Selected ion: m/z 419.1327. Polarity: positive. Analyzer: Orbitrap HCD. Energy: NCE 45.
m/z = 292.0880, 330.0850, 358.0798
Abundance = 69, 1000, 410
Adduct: [M+H]+
Formula: C20H17F3N4O3
Smiles: O=C(NCCO)c1cccc(-c2cc(Nc3ccc(OC(F)(F)F)cc3)ncn2)c1
Name: GNF-5
